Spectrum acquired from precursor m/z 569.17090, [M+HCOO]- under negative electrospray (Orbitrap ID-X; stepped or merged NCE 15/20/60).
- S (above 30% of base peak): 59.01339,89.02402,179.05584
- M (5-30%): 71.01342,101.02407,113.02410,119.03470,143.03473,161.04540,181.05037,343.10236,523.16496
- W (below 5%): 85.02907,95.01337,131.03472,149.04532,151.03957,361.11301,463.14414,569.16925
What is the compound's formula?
C21H32O15
npclassifier:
Terpenoids > Monoterpenoids > Iridoids monoterpenoids
So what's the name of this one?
Melittoside
Identify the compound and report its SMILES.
OCC1=CC(O)C2(OC3OC(CO)C(O)C(O)C3O)C=COC(OC3OC(CO)C(O)C(O)C3O)C12
Source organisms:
Rehmannia glutinosa, Volkameria inermis, Plantago subulata, Plantago media and others
